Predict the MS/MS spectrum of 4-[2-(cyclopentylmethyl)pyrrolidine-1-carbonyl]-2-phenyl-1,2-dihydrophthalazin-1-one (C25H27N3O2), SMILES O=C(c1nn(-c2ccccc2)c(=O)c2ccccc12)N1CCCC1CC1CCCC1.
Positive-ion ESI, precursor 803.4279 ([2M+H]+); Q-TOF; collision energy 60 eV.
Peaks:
mz: 95.0862 98.0609 180.1392 221.0715 249.0667 266.0932 278.0927 384.2055 402.2185
Height: 4.4 2.4 6.9 8.4 100.0 12.2 14.6 2.0 87.0
annotation: [C7H11+] [C5H8NO+] [C11H18NO+] [C14H9N2O+] [C15H9N2O2+] [C15H12N3O2+] [C16H12N3O2+] [C25H26N3O+] [C25H28N3O2+]
Ion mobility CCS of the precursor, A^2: 279.1
